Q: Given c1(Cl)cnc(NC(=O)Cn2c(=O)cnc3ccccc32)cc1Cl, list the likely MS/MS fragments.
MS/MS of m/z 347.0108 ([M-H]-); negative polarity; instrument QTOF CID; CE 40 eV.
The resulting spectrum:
[(77.040, 4) (102.035, 8) (104.050, 3) (117.047, 7) [C7H5N2-] (124.990, 6) [C5H2ClN2-] (129.046, 27) [C8H5N2-] (131.062, 100) [C8H7N2-] (145.040, 79) [C8H5N2O-] (159.056, 42) [C9H7N2O-] (160.968, 50) [C5H3Cl2N2-] (185.036, 10) [C10H5N2O2-]]
CCS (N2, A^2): 177.3
